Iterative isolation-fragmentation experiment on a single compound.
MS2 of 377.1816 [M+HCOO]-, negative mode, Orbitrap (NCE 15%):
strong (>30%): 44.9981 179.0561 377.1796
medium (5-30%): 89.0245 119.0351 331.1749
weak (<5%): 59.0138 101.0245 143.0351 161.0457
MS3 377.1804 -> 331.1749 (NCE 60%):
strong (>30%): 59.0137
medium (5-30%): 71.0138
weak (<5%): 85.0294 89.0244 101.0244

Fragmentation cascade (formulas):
C17H29O9- -(CH2O2)-> C16H27O7-
- Formula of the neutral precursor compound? C16H28O7
- Please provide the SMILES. CC(C)C1=CCC(C)(O)C(OC2OC(CO)C(O)C(O)C2O)C1
